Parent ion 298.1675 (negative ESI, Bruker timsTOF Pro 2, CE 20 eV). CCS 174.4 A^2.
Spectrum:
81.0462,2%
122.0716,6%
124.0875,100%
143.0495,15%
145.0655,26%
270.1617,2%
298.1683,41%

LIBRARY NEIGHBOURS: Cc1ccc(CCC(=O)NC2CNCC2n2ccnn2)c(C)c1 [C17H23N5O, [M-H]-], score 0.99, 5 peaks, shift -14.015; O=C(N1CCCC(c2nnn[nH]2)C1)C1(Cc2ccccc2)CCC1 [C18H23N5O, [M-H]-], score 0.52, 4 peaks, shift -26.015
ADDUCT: [M-H]-
FORMULA: C16H21N5O
FRAGMENTS: 145.0655 C10H9O-, 143.0495 C10H7O-, 124.0875 C6H10N3-, 122.0716 C6H8N3-
RDBE: 9
SMILES: Cc1ccccc1CCC(=O)NC1CNCC1n1ccnn1
